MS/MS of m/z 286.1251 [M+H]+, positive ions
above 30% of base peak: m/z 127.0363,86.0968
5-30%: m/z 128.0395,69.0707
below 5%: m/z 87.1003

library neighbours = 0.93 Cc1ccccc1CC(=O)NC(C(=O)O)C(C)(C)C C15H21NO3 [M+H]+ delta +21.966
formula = C14H17F2NO3
precursor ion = C14H18F2NO3+
fragments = 127.0363 C7H5F2+; 86.0968 C5H12N+; 69.0707 C5H9+
smiles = CCC(C)C(NC(=O)Cc1ccc(F)cc1F)C(=O)O
instrument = Bruker timsTOF Pro 2
collision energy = 40 eV
ccs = 160.0
